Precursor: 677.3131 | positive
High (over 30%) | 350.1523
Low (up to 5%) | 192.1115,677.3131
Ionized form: [2M+Na]+. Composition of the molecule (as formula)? C15H25N3O3S. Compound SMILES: O=C1NCCN1C1CCCN(S(=O)(=O)C2CC3CCCC32)C1. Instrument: Bruker timsTOF Pro 2. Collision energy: 20/40/60 eV combined. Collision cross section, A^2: 249.8.
